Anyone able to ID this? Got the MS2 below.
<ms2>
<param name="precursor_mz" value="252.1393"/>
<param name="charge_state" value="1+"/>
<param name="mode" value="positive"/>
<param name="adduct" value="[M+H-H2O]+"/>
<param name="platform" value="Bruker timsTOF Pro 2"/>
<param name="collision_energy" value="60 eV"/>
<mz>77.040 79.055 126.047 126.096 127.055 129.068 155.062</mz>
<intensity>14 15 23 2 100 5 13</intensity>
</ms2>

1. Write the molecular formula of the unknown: C17H19NO2
2. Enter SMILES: O=C(NCC1CCCC1O)c1ccc2ccccc2c1
3. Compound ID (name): N-{[(1R,2S)-2-hydroxycyclopentyl]methyl}naphthalene-2-carboxamide
